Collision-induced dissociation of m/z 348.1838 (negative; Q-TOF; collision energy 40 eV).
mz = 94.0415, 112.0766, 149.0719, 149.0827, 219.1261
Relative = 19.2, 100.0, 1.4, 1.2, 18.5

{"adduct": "[M-H]-", "neutral_mass": "349.1903", "candidate_formulas": "C9H26ClF2N9O (-1.8 ppm), C20H23N5O (+2.3 ppm), C16H28FNO6 (+2.9 ppm); 28 CHNOPSFCl formulas within 10 ppm", "formula": "C20H23N5O", "fragments": "219.1261 C11H15N4O-; 112.0766 C6H10NO-; 94.0415 C4H4N3-", "groups": "amide, benzene ring, indole, piperidine, pyrimidine", "smiles": "C(CC(=O)NC1CCN(c2ncccn2)CC1)c1c[nH]c2ccccc12"}
